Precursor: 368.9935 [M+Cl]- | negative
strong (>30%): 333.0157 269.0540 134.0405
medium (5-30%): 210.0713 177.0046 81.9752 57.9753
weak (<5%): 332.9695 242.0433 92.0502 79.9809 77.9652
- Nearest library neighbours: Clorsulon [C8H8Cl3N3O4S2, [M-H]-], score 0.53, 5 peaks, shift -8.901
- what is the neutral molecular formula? C15H11FN2O2S2
- Assigned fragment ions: 333.0157 C15H10FN2O2S2-, 81.9752 C3NS-
- Loss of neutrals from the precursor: ClH (hydrogen chloride) to 333.0157
- How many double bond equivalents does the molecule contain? 11
- What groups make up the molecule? sulfonamide; benzene ring; aryl fluoride
- Structure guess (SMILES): NS(=O)(=O)c1ccc(-c2sncc2-c2ccc(F)cc2)cc1
- Which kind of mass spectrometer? Orbitrap ID-X, MSn scans merged into one pseudo-MS2
- Energy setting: stepped or merged NCE 15/20/40/60
